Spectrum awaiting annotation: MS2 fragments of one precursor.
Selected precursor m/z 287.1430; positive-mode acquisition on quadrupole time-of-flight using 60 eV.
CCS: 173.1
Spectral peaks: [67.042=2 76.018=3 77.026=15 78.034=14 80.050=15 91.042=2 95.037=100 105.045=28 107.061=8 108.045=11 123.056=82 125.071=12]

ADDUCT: [M+H]+
NEUTRAL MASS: 286.1351
PRECURSOR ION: C13H23N2O3S+
FRAGMENTS: 123.056 C6H7N2O+; 105.045 C6H5N2+; 95.037 C5H5NO+; 80.050 C5H6N+; 77.026 C5H3N+
FORMULA: C13H22N2O3S
RDBE: 4
GROUPS: sulfonamide, pyridine
SMILES: CCCCS(=O)(=O)NCc1ccc(OC(C)C)nc1
NAME: N-{[6-(propan-2-yloxy)pyridin-3-yl]methyl}butane-1-sulfonamide
